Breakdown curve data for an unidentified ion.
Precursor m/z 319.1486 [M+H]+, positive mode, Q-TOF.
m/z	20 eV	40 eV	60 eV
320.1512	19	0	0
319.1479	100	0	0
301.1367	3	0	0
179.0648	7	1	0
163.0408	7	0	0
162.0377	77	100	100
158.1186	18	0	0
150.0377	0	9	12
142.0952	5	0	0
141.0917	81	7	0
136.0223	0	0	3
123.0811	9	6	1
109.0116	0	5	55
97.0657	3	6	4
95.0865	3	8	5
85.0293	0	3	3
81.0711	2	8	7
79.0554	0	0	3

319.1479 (C17H23N2O2S+) rules the low-energy spectrum, and 162.0377 (C9H8NS+) rules the high-energy one.
What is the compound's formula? C17H22N2O2S. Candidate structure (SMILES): O=C(CCC1CCCCO1)NCCc1nc2ccccc2s1.
